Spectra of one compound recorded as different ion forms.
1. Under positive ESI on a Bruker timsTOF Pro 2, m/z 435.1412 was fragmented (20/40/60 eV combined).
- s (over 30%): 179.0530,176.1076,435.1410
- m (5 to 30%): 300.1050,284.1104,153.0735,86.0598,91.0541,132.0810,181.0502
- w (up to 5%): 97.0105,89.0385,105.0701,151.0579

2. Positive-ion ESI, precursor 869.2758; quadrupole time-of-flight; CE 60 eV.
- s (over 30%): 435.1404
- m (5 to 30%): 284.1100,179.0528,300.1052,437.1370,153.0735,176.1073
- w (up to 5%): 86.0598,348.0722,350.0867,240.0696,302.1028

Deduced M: 434.1339 from 435.1412 as [M+H]+; 434.1343 from 869.2758 as [2M+H]+.
Q: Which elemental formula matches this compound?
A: C21H26N2O4S2
Q: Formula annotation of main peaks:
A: from the [M+H]+ precursor, 284.1104 C17H18NOS+; 179.0530 C10H11OS+; 153.0735 C9H13S+; 91.0541 C7H7+; 86.0598 C4H8NO+
Q: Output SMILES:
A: C1CN(S(=O)(=O)c2ccc(CNC(=O)c3cc4c(s3)CCCCC4)cc2)CCO1
Q: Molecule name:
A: N-{[4-(morpholine-4-sulfonyl)phenyl]methyl}-4H,5H,6H,7H,8H-cyclohepta[b]thiophene-2-carboxamide
